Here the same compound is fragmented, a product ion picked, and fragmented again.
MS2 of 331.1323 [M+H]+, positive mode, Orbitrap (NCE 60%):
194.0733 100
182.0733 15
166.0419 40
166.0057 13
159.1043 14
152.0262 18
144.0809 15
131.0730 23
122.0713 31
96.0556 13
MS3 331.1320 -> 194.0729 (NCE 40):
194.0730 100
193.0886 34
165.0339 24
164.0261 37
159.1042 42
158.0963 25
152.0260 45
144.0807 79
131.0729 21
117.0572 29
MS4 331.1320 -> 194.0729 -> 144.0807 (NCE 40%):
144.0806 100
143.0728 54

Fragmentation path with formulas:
C17H20ClN4O+ -(C6H7N3O)-> C11H13ClN+ -(CH3Cl)-> C10H10N+
Formula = C17H19ClN4O
Smiles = CC1(C)CN(C(=O)C2CCc3nncn3C2)c2cccc(Cl)c21
